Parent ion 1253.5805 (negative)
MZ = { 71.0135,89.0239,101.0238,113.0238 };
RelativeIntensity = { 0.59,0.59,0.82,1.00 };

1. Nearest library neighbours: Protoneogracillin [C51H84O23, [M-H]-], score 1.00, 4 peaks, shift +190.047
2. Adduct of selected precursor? [M-H]-
3. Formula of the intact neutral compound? C58H94O29
4. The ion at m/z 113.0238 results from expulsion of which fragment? C53H88O26
5. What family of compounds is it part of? Prenol lipids
6. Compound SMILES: CC1OC(OC2C(OC(=O)C34CCC(C)(C)CC3C3=CCC5C6(C)CC(O)C(OC7OC(COC8OC(CO)C(O)C(O)C8O)C(O)C(O)C7O)C(CO)(CO)C6CCC5(C)C3(C)CC4O)OCC(O)C2O)C(O)C(O)C1OC1OCC(O)C(O)C1O
7. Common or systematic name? Deapi-platycodin D3
8. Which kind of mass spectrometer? Orbitrap ID-X
9. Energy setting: NCE 45
